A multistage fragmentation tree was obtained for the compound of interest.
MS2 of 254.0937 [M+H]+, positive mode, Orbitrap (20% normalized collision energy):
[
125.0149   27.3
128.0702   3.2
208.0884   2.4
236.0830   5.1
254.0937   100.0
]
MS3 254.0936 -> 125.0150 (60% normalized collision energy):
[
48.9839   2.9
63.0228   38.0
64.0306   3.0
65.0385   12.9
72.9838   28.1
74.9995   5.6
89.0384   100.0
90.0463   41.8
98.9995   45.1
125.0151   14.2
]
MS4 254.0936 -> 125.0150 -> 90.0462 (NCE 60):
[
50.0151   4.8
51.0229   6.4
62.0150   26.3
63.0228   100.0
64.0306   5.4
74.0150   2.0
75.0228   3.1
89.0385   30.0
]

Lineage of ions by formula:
C13H17ClNO2+ -(C6H11NO2)-> C7H6Cl+ -(Cl)-> C7H6+
{"formula": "C13H16ClNO2", "smiles": "O=C(O)C1CCCN(Cc2ccccc2Cl)C1"}
